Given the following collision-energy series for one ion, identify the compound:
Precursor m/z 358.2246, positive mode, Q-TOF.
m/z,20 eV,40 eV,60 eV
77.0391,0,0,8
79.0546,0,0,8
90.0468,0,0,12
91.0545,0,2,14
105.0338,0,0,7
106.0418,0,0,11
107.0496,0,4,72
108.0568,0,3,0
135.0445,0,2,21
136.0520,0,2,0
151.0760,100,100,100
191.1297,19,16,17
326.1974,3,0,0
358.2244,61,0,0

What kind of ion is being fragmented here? [M+H]+. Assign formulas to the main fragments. 191.1297 C10H15N4+, 151.0760 C9H11O2+, 135.0445 C8H7O2+, 107.0496 C7H7O+, 106.0418 C5H4N3+, 91.0545 C7H7+, 90.0468 C7H6+. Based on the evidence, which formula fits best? C19H27N5O2. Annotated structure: CNc1cc(N2CCCC2CNCc2ccc(OC)c(OC)c2)ncn1.
